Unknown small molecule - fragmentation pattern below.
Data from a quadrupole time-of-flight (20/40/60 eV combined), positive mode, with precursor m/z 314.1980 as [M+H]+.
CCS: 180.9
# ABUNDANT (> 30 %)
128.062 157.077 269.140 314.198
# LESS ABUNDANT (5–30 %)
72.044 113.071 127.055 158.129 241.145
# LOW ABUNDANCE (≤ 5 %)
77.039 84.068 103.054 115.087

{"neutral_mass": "313.1903", "precursor_ion": "C17H24N5O+", "fragments": "269.140 C15H17N4O+, 158.129 C7H16N3O+, 157.077 C10H9N2+, 113.071 C5H9N2O+, 72.044 C3H6NO+", "neutral_losses": "C2H7N (dimethylamine or ethylamine) to 269.140", "diagnostic_ions": "77.039 = phenyl", "formula": "C17H23N5O", "rdbe": "9", "groups": "tertiary amine; urea; benzene ring; piperazine; pyrazole", "smiles": "CN(C)C(=O)N1CCN(Cc2cc(-c3ccccc3)[nH]n2)CC1"}
